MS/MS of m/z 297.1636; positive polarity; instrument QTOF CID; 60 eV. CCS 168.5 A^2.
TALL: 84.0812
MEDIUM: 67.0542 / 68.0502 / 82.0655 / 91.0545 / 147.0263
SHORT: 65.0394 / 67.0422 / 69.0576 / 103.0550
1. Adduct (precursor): [M+H]+
2. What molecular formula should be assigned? C15H24N2O2S
3. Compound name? N-methyl-N-(piperidin-4-yl)-2-(propan-2-yl)benzene-1-sulfonamide
4. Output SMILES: CC(C)c1ccccc1S(=O)(=O)N(C)C1CCNCC1
